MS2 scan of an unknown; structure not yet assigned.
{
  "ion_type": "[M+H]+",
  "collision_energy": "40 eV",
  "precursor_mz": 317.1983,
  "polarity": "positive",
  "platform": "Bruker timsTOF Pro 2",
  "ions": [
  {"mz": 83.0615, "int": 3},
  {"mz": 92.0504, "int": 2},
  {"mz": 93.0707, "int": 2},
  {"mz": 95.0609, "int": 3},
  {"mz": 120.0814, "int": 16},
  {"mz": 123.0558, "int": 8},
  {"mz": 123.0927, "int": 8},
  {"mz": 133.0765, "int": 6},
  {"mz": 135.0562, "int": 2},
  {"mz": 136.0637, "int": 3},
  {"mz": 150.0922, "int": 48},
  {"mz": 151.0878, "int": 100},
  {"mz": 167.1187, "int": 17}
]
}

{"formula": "C17H24N4O2", "smiles": "COc1c(C)cnc(CNC(=O)c2c(C)n[nH]c2C(C)C)c1C"}
